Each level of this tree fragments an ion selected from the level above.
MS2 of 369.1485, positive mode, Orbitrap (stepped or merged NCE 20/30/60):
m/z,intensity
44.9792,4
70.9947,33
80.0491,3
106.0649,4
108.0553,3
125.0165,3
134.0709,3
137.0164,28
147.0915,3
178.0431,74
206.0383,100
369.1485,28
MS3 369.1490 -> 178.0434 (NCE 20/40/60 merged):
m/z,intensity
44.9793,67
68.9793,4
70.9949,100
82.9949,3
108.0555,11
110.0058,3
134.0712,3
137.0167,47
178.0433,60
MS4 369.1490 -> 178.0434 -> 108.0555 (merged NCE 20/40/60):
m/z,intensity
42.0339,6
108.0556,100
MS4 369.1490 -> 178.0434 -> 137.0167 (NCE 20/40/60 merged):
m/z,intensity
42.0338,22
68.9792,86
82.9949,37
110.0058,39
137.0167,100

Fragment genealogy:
C18H21N6OS+ -(C10H13N3O)-> C8H8N3S+ -(C2H3N)-> C6H5N2S+
1. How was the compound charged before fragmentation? [M+H]+
2. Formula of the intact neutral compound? C18H20N6OS
3. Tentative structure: Cc1nc(-c2cnn(C)c2)sc1C(=O)N1CCNCC1c1cccnc1
